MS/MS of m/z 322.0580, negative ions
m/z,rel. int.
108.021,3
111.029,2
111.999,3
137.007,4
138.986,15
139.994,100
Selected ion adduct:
[M-H]-
Possible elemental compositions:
C15H17NO3S2 (+0.9 ppm), C10H12F3N5O2S (-3.4 ppm), C10H18ClN5OS2 (+3.5 ppm), C11H16F2N3O2PS (-5.0 ppm), C10H15FN3O6P (-9.2 ppm); 70 CHNOPSFCl formulas within 10 ppm
From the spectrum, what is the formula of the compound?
C15H17NO3S2
Which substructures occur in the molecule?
amide; phenol; benzene ring; thiophene
Structural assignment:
CCc1ccc(CNC(=O)CS(=O)c2ccc(O)cc2)s1
Which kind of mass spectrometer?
Bruker timsTOF Pro 2
Collision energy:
40 eV
Collision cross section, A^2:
174.7
